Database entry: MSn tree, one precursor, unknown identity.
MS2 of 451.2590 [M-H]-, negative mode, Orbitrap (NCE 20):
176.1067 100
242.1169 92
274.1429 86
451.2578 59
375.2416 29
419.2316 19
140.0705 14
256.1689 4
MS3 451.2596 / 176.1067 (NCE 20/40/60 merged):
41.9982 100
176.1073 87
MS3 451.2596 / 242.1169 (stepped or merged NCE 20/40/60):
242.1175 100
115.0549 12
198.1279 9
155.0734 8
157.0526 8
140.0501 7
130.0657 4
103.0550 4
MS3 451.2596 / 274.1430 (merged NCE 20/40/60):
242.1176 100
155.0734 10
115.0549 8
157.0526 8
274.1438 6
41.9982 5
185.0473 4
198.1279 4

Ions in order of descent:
C27H35N2O4-, minus C12H19NO2 gives C15H16NO2-
C27H35N2O4-, minus C11H15NO gives C16H20NO3-
- Molecular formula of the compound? C27H36N2O4
- What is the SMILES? COC(=O)C(CC(C)C)NC(=O)C(Cc1ccccc1)NC(=O)c1ccc(C(C)(C)C)cc1
- Proposed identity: methyl N-((4-tert-butylphenyl)carbonyl)phenylalanylleucinate
